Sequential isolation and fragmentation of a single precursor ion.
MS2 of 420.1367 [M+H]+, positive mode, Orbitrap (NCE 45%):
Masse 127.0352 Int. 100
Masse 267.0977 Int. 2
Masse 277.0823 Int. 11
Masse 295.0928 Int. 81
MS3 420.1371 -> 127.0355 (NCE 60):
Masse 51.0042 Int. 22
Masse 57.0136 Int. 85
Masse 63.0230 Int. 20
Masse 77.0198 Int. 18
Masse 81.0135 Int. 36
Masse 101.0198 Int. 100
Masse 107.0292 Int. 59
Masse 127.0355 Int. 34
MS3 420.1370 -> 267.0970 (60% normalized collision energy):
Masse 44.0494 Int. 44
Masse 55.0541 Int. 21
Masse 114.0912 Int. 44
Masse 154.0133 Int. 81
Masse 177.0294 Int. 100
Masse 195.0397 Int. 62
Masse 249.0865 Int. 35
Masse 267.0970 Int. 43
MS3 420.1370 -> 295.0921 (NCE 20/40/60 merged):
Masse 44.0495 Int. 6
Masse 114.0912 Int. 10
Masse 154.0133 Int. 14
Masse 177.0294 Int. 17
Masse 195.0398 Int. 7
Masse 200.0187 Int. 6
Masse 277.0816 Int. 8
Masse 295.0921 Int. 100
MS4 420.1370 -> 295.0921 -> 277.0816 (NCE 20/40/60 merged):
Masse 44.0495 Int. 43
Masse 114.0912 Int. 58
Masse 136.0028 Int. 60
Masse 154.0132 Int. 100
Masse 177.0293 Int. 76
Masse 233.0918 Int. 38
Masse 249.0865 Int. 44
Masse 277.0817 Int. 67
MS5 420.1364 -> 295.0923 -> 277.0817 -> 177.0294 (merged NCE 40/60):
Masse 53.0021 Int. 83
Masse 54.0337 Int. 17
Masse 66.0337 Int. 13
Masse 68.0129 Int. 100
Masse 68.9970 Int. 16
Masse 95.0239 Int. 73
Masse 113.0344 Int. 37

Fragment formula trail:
C20H20F2N3O5+ -(C13H15N3O5)-> C7H5F2+
{"formula": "C20H19F2N3O5", "smiles": "CC1CCOC2Cn3cc(C(=O)NCc4ccc(F)cc4F)c(=O)c(O)c3C(=O)N12", "name": "Dolutegravir"}
